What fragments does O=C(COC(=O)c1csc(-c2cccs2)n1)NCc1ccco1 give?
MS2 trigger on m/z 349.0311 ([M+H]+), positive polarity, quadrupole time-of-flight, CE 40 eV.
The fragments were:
Small, below 5% at m/z 124.002 / 167.974 [C6H2NO3S+].
Medium, 5-30% at m/z 165.978 [C7H4NS2+] / 195.969.
Large, above 30% of base peak at m/z 81.033 [C5H5O+] / 122.006 / 193.973 [C8H4NOS2+].
